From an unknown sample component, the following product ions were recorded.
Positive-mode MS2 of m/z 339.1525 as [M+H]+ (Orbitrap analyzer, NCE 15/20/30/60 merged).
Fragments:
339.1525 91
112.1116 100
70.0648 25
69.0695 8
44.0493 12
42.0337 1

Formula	C20H22N2OS
Smiles	CC1CCN(CC(=O)N2c3ccccc3Sc3ccccc32)CC1
